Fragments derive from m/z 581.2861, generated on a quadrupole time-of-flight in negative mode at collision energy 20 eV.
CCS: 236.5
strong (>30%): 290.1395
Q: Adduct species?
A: [2M-H]-
Q: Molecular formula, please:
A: C16H21NO4
Q: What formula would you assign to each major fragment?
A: 290.1395 C16H20NO4-
